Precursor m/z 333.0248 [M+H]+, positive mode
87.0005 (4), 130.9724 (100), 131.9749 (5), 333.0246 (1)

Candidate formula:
C11H13ClN4O2S2
Precursor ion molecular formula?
C11H14ClN4O2S2+
Can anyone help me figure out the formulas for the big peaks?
130.9724 C5H4ClS+
Canonical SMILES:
O=S(=O)(NCc1cn(Cc2ccc(Cl)s2)nn1)C1CC1
Which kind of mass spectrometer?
Bruker timsTOF Pro 2
Energy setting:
stepped 20/40/60 eV
CCS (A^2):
175.2
